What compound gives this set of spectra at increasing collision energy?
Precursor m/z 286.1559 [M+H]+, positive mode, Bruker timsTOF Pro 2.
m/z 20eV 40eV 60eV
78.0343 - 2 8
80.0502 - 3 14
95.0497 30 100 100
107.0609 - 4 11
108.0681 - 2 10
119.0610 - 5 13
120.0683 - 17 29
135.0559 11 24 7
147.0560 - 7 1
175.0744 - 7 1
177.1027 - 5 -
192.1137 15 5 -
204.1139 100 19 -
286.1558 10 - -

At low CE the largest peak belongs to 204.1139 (C11H14N3O+); by high CE, 95.0497 (C6H7O+) is largest.
1. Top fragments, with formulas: 204.1139 C11H14N3O+; 192.1137 C10H14N3O+; 135.0559 C7H7N2O+; 120.0683 C7H8N2+; 119.0610 C7H7N2+; 108.0681 C6H8N2+; 107.0609 C6H7N2+; 95.0497 C6H7O+
2. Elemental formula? C16H19N3O2
3. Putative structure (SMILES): Cc1occc1CN(C)c1ccc(C(=O)NC2CC2)cn1
4. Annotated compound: N-cyclopropyl-6-{methyl[(2-methylfuran-3-yl)methyl]amino}pyridine-3-carboxamide
